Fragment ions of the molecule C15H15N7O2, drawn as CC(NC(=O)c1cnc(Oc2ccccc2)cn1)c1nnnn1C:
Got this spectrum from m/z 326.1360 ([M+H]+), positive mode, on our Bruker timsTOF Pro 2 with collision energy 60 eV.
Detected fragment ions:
moz: [77.039, 89.039, 116.050, 144.045, 171.056]
h: [81, 39, 100, 54, 17]
ann: ["C6H5+", null, null, null, "C10H7N2O+"]
CCS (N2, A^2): 182.7
